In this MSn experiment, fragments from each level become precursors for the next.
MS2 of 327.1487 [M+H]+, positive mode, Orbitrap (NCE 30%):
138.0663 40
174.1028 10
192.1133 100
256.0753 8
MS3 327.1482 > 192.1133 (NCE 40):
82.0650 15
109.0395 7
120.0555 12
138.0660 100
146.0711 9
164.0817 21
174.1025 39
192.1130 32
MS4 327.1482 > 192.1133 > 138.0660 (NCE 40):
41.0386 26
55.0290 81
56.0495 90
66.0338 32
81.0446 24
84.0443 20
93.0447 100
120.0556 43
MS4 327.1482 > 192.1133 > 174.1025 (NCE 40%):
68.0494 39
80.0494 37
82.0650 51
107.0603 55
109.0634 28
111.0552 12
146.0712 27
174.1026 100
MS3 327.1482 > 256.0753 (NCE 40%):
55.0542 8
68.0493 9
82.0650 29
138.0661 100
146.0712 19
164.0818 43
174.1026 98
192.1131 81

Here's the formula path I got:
C14H23N4O3S+ -(C4H9NO2S)-> C10H14N3O+ -(C4H6)-> C6H8N3O+
C14H23N4O3S+ -(C4H9NO2S)-> C10H14N3O+ -(H2O)-> C10H12N3+
C14H23N4O3S+ -(C4H9N)-> C10H14N3O3S+
So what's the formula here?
C14H22N4O3S
SMILES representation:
O=S(=O)(C1CCN(c2nccc(CO)n2)CC1)N1CCCC1
